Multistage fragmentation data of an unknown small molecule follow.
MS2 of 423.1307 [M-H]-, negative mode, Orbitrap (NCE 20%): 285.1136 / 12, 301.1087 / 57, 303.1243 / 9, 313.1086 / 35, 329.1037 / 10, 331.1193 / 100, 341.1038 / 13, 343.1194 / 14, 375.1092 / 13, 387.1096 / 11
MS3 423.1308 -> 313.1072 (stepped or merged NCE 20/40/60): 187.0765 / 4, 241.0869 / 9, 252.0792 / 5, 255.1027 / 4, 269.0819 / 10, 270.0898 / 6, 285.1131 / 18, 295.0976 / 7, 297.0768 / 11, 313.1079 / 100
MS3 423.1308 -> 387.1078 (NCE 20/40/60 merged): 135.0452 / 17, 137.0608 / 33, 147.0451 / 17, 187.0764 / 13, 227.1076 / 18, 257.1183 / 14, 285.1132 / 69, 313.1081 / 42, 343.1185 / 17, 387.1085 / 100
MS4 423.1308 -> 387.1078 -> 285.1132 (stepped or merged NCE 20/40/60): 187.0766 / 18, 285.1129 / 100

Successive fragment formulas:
C20H23O10- -(C2H6O5)-> C18H17O5-
C20H23O10- -(H4O2)-> C20H19O8- -(C3H2O4)-> C17H17O4-
What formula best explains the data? C20H24O10. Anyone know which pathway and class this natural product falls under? Terpenoids > Triterpenoids. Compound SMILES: CC1=CC(=O)C(O)C2(C)C1CC1OC(=O)C(O)C3(O)C4(CO4)C(O)C4(O)OCC13C42. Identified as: Pasakbumin b. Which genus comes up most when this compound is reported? Eurycoma.
